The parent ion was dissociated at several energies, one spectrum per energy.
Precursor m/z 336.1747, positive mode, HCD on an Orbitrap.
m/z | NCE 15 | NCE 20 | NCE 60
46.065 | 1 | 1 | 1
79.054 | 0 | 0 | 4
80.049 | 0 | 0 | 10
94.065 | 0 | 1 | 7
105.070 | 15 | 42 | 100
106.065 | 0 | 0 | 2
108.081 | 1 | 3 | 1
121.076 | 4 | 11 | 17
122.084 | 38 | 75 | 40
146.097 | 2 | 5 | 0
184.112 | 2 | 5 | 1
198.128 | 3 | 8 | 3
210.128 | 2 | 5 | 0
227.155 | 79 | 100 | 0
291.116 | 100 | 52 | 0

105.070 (C8H9+) becomes the base peak at high energy, while 291.116 (C15H19N2O2S+) holds that role at low energy.
adduct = [M+H]+
fragments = 291.116 C15H19N2O2S+, 122.084 C7H10N2+, 121.076 C7H9N2+, 105.070 C8H9+, 80.049 C5H6N+
formula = C17H25N3O2S
smiles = Cc1cccc(CS(=O)(=O)NCC(c2cccn2C)N(C)C)c1
